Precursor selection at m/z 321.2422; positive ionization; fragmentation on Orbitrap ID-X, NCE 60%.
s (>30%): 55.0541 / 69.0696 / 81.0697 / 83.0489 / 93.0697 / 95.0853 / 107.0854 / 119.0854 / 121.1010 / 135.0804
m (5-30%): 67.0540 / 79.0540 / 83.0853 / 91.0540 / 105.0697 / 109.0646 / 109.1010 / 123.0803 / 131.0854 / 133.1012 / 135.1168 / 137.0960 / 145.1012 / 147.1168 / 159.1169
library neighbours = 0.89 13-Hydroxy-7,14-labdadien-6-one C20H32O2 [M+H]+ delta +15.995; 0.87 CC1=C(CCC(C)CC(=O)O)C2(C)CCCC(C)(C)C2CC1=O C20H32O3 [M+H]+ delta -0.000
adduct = [M+H]+
candidate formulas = C18H34F2S (0.0 ppm), C20H32O3 (-0.7 ppm), C13H32N6OS (-2.8 ppm), C13H29FN6O2 (+4.1 ppm), C17H33FO4 (-4.3 ppm); 7 CHNOPSFCl formulas within 5 ppm
formula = C20H32O3
fragments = 135.0804 C9H11O+, 95.0853 C7H11+, 81.0697 C6H9+
diagnostic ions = 69.0696 = prenyl cation
class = Lipids and lipid-like molecules > Prenol lipids > Diterpenoids
groups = carboxylic acid; ketone
smiles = CC1=CC(=O)CC2C1(C)CCC(C)C2(C)CCC(C)CC(=O)O
name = DITERPENE DERIV 329
main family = Asteraceae
